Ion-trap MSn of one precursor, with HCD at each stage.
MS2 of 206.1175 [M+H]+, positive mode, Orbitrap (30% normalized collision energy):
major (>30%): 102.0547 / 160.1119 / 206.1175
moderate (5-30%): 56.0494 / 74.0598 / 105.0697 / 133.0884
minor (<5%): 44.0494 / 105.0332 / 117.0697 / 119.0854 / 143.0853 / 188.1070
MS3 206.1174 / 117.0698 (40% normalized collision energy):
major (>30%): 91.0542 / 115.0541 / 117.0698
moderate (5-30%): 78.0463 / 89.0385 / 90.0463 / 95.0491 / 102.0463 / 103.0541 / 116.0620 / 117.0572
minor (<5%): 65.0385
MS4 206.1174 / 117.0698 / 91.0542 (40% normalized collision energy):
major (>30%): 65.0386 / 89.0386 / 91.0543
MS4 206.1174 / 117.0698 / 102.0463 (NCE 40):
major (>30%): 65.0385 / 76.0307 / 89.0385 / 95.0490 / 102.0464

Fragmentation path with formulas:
C12H16NO2+, minus C3H7NO2 gives C9H9+, minus C2H2 gives C7H7+
C12H16NO2+, minus C3H7NO2 gives C9H9+, minus CH3 gives C8H6+
Candidate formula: C12H15NO2. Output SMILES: CC(C(=O)O)N1CCc2ccccc2C1.
